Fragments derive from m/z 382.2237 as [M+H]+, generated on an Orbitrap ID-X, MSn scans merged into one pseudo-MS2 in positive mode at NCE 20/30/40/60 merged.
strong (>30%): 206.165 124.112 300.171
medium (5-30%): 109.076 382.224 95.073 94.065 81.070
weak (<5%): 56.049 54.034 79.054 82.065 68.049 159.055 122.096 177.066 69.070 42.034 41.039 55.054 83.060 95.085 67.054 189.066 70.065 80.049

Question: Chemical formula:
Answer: C21H27N5O2
Question: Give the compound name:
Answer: 7-methoxy-3-({1-[2-(4-methyl-1H-pyrazol-1-yl)ethyl]piperidin-4-yl}methyl)-3,4-dihydroquinazolin-4-one
Question: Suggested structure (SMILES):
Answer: COc1ccc2c(=O)n(CC3CCN(CCn4cc(C)cn4)CC3)cnc2c1
